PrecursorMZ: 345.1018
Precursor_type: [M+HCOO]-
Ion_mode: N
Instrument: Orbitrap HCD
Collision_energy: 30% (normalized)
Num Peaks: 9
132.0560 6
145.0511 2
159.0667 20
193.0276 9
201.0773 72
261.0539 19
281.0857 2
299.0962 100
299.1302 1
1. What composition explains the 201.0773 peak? C10H9N4O-
2. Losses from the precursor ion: CH2O2 (formic acid from the adduct) to 299.0962
3. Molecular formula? C15H16N4OS
4. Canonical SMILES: CC(O)(CNc1ncnc2cnccc12)Cc1ccsc1
